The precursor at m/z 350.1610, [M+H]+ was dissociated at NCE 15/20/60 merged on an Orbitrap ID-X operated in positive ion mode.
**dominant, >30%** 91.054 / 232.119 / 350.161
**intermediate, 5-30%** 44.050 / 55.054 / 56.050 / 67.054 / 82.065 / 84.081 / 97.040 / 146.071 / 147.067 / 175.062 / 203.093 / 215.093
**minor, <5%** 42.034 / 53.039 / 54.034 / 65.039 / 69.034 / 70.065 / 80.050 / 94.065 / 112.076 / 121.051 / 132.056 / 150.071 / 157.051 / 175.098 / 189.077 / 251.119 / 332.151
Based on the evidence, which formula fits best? C19H19N5O2
SMILES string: O=C(Cc1ccccc1)N1CCCC(c2nc(-c3cnccn3)no2)C1
